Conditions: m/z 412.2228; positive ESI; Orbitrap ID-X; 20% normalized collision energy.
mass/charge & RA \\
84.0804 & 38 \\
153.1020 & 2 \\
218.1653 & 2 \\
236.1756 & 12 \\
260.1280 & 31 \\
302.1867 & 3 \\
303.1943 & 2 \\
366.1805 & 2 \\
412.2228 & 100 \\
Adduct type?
[M+H]+
What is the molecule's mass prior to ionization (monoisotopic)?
411.2158
What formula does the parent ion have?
C23H30N3O4+
For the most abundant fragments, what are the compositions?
260.1280 C15H18NO3+; 236.1756 C13H22N3O+; 84.0804 C5H10N+
Any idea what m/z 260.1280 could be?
C15H18NO3+
Which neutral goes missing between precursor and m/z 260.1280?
C8H12N2O
Best-fit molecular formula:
C23H29N3O4
Degrees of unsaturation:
11
Which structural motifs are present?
amide, benzene ring, pyrrolidine
Tentative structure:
CC(C)(C)c1ccc(OCC2CCN(C(=O)CC3COc4ccccc4O3)C2)nn1
